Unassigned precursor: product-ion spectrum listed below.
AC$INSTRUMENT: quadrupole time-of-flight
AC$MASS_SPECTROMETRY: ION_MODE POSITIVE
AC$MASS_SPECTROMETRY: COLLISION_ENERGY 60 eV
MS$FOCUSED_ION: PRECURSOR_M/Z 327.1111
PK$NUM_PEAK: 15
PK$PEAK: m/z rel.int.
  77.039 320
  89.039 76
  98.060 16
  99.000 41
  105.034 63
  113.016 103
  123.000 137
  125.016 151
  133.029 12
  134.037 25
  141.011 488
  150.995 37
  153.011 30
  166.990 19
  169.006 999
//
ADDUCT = [M+H]+
FORMULA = C15H19ClN2O4
SMILES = CC(=O)NCC1CN(Cc2cc(C(=O)O)ccc2Cl)CCO1
